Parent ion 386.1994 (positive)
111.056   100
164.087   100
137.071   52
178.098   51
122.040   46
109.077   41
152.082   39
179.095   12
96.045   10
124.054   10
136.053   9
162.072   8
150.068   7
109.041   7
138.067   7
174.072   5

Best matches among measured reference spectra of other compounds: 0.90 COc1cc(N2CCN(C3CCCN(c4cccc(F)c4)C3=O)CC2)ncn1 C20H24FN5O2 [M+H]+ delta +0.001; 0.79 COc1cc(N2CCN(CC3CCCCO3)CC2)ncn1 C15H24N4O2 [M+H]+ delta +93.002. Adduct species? [M+H]+. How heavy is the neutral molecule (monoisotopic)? 385.1914. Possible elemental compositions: C20H24FN5O2 (+1.9 ppm), C19H29ClFN3O2 (-2.9 ppm), C15H27N7O3S (+6.5 ppm); 57 CHNOPSFCl formulas within 10 ppm. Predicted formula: C20H24FN5O2. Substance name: 1-(2-fluorophenyl)-3-[4-(6-methoxypyrimidin-4-yl)piperazin-1-yl]piperidin-2-one. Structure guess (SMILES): COc1cc(N2CCN(C3CCCN(c4ccccc4F)C3=O)CC2)ncn1. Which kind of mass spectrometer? Bruker timsTOF Pro 2. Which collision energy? 60 eV. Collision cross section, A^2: 270.7.
